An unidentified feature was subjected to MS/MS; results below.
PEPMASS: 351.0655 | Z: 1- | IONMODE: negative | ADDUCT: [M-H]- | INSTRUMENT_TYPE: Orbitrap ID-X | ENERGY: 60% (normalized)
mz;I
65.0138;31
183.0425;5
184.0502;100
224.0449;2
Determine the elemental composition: C18H13ClN4O2
Which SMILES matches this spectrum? NC1=C(c2nc(=O)c3ccccc3[nH]2)C(=O)CN1c1ccc(Cl)cc1
